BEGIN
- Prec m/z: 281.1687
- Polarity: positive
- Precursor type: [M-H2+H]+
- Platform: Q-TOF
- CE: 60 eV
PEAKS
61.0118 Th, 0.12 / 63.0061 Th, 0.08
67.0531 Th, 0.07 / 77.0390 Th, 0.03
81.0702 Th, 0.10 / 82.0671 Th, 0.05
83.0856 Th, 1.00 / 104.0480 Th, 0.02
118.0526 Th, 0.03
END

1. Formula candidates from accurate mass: C15H26N2OS (+1.7 ppm), C14H28ClFO2 (+3.1 ppm), C12H24F2N2O3 (+5.6 ppm), C17H24F2O (-8.7 ppm); 14 CHNOPSFCl formulas within 10 ppm
2. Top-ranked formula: C15H26N2OS
3. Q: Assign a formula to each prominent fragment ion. 83.0856 C6H11+; 82.0671 C5H8N+; 81.0702 C6H9+; 67.0531 C5H7+; 61.0118 C2H5S+
4. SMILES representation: O=C1CC2(CCN(CCSC3CCCCC3)C2)CN1
5. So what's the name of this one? 7-[2-(cyclohexylsulfanyl)ethyl]-2,7-diazaspiro[4.4]nonan-3-one
